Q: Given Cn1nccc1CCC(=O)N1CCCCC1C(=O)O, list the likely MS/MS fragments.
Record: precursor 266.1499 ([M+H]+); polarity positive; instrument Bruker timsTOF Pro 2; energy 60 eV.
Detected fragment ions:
[82.066, 0.020]
[83.061, 0.023]
[84.081, 0.272]
[94.054, 0.027]
[95.061, 1.000]
[109.077, 0.146]
CCS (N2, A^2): 159.4
